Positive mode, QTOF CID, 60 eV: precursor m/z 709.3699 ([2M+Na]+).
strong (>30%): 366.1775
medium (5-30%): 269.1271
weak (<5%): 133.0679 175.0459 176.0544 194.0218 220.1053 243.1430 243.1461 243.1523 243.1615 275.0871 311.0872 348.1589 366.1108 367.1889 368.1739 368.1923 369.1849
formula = C19H25N3O3
rdbe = 9
name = 2-({[(furan-2-yl)methyl]carbamoyl}amino)-N-(3-methyl-3-phenylbutan-2-yl)acetamide
smiles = CC(NC(=O)CNC(=O)NCc1ccco1)C(C)(C)c1ccccc1
